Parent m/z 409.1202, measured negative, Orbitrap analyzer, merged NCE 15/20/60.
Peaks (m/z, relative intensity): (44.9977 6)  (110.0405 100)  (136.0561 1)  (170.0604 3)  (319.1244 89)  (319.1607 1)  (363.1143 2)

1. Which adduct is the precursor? [M+HCOO]-
2. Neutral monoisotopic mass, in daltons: 364.1223
3. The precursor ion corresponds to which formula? C22H18FN2O5-
4. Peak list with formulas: 319.1244 C20H16FN2O-; 110.0405 C6H5FN-; 44.9977 CHO2-
5. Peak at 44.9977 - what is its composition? CHO2-
6. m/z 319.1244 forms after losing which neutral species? C2H2O4
7. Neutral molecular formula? C21H17FN2O3
8. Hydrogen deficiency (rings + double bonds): 14
9. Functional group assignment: amide; carbamate; benzene ring; aryl fluoride
10. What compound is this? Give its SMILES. O=C(NCC1CN(c2ccc(F)cc2)C(=O)O1)c1cccc2ccccc12
